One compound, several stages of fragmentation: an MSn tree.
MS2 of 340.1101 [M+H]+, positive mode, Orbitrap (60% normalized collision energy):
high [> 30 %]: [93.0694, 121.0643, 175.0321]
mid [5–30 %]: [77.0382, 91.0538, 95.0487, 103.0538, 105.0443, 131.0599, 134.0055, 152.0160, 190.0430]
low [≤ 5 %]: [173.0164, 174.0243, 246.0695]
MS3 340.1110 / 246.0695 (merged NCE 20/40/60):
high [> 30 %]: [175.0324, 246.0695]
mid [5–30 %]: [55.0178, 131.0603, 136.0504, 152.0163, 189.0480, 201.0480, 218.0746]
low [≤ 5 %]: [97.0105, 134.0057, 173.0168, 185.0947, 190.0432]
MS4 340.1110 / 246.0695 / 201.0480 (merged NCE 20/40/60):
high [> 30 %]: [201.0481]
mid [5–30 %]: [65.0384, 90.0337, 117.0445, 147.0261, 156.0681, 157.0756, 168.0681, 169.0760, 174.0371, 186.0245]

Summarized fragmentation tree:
C18H18N3O2S+, minus C6H6O gives C12H12N3OS+, minus CH3NO gives C11H9N2S+
What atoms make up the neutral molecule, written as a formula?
C18H17N3O2S
Resolved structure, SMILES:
CC(Oc1ccccc1)C(=O)NCc1nccnc1-c1ccsc1
